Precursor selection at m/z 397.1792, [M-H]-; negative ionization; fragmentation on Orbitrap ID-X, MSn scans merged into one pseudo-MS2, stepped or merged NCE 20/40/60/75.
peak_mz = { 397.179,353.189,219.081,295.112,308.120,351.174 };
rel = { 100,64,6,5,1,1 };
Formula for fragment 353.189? C26H25O-. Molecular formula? C27H26O3. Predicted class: Naphthalenes / Phenylnaphthalenes. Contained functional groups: carboxylic acid, phenol, benzene ring. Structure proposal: O=C(O)c1ccc2cc(-c3ccc(O)c(C45CC6CC(CC(C6)C4)C5)c3)ccc2c1.
